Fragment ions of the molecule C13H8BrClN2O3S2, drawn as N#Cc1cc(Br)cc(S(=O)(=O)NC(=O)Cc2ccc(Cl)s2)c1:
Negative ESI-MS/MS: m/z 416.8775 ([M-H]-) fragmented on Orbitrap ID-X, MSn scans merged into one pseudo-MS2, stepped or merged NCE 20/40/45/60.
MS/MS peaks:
{"moz": [78.9187,416.8770,195.9402,194.9562,258.9179,169.9826,41.9981,63.9620,115.0302,179.9449,205.9785,77.9654,243.9067,285.9046,116.0142],
 "intensity": [100,74,60,30,28,24,19,12,9,5,5,4,3,3,2]}
